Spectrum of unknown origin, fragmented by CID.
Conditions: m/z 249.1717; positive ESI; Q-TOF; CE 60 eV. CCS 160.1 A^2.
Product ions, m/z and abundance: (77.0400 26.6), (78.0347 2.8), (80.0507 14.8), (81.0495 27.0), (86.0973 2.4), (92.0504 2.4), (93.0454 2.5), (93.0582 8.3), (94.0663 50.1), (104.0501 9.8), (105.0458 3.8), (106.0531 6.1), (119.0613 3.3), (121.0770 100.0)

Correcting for [M+H]+, the parent compound comes out at 249.1717 - 1.0073 = 248.1644 Da.
10 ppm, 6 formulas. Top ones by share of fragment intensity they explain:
C10H21FN4O2 -1.7 ppm, 20%
C13H20N4O +2.9 ppm, 79%
C11H25N2O2P -3.8 ppm, 14%
Scoring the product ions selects C13H20N4O (mass error +2.9 ppm, RDBE 6).
So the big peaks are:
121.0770 C7H9N2+, loss of C6H12N2O
119.0613 C7H7N2+, loss of C6H14N2O
106.0531 C6H6N2+, loss of C7H15N2O
105.0458 C6H5N2+, loss of C7H16N2O
104.0501 C7H6N+, loss of C6H15N3O
94.0663 C6H8N+, loss of C7H13N3O
93.0582 C6H7N+, loss of C7H14N3O
80.0507 C5H6N+, loss of C8H15N3O
Here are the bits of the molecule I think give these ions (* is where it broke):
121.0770 *C1CCc2cn[nH]c2C1
119.0613 *C1CCc2cn[nH]c2C1
106.0531 *CCc1cn[nH]c1C*
105.0458 *CCc1cn[nH]c1C*
Conclusion: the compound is CC1CCCN1C(=O)NC1CCc2cn[nH]c2C1, formula C13H20N4O.
